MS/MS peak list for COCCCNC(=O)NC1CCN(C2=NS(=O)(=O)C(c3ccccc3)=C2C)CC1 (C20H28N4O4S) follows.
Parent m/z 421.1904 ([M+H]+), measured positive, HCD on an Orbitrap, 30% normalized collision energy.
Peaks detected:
58.0648:95[C3H8N+] 73.0644:22[C4H9O+] 90.0909:552[C4H12NO+] 225.1383:56[C15H17N2+] 235.0535:21[C11H11N2O2S+] 289.1003:341[C15H17N2O2S+] 306.1268:999[C15H20N3O2S+] 332.1057:572[C16H18N3O3S+] 389.1636:124[C19H25N4O3S+]
